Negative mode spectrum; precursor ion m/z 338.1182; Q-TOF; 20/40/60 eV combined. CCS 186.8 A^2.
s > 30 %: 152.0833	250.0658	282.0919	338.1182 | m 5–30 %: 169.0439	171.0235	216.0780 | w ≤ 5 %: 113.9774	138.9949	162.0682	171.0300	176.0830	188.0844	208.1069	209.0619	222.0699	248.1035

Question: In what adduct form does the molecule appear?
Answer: [M-H]-
Question: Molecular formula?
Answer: C15H21N3O4S
Question: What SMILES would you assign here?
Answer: CCC(=O)N1CCCCC1C(=O)Nc1nc(CC(=O)OC)cs1
